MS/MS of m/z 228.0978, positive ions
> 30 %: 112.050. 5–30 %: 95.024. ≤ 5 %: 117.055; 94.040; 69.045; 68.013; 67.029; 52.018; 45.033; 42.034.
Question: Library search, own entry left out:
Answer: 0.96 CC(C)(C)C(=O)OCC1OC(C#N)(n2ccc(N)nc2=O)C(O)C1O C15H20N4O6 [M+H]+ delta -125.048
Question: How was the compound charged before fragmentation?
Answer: [M+H]+
Question: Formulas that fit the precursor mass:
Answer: C9H13N3O4 (-0.4 ppm), C7H15F2N3OS (+0.6 ppm), C9H19ClFNS (-2.4 ppm)
Question: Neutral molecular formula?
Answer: C9H13N3O4
Question: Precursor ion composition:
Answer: C9H14N3O4+
Question: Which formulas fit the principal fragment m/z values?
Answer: 112.050 C4H6N3O+; 95.024 C4H3N2O+; 69.045 C3H5N2+
Question: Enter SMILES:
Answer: Nc1ccn(C2CC(O)C(CO)O2)c(=O)n1
Question: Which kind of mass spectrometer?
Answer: Orbitrap ID-X
Question: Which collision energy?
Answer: NCE 15/20/60 merged
